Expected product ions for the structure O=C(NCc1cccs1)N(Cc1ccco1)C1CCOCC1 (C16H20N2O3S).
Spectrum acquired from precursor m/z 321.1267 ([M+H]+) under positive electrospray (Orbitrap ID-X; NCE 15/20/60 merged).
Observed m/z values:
321.127 ... 4 (C16H21N2O3S+) / 177.037 ... 10 / 114.091 ... 24 (C6H12NO+) / 102.091 ... 20 (C5H12NO+) / 97.010 ... 16 (C5H5S+) / 81.033 ... 100 (C5H5O+) / 70.065 ... 23 (C4H8N+) / 53.038 ... 13 (C4H5+)
